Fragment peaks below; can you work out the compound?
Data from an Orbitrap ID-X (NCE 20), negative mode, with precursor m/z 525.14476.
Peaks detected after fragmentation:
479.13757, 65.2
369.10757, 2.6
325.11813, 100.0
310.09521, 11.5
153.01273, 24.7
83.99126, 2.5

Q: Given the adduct [M+HCOO]-, what is the neutral mass? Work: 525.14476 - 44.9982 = 480.1466 Da.
177 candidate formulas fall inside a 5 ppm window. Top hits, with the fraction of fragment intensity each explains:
C16H25F5N4O5S -0.1 ppm, 100%
C22H26F2N4O2S2 +0.1 ppm, 100%
C24H24N4O5S -0.4 ppm, 100%
C20H20F4N8S -0.5 ppm, 100%
C27H29ClN2S2 +1.0 ppm, 100%
Explained-intensity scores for C24H24N4O5S and C20H20F4N8S are indistinguishable; the molecular formula is C24H24N4O5S (-0.4 ppm, RDBE 15).
Assigned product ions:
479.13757 C24H23N4O5S-, loss of formic acid from the adduct (CH2O2)
153.01273 C6H5N2OS-, loss of C19H20N2O6
Substructures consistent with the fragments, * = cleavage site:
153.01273 *C(=O)NC(C)c1nccs1
The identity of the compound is COc1cc(Oc2ccnc3cc(OC)c(OC)cc23)ccc1NC(=O)NC(C)c1nccs1, formula C24H24N4O5S.
State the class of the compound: Ethers
